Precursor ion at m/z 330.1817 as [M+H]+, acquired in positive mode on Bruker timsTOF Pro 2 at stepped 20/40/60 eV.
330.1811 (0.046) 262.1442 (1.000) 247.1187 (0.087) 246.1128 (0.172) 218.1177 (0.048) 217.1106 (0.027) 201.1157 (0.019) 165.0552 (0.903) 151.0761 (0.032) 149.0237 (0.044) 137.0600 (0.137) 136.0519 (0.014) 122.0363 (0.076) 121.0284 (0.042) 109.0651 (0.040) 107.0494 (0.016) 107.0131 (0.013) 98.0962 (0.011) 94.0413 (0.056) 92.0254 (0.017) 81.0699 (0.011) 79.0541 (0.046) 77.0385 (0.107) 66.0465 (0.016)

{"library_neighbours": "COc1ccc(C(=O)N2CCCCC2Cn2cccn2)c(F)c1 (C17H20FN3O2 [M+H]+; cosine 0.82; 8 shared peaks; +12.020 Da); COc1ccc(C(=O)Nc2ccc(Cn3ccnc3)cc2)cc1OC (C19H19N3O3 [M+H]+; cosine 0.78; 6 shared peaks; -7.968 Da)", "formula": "C18H23N3O3", "fragments": "262.1442 C15H20NO3+, 246.1128 C14H16NO3+, 218.1177 C13H16NO2+, 165.0552 C9H9O3+, 149.0237 C8H5O3+, 137.0600 C8H9O2+, 79.0541 C6H7+, 77.0385 C6H5+", "smiles": "COc1ccc(C(=O)N2CCCCC2Cn2cccn2)cc1OC"}
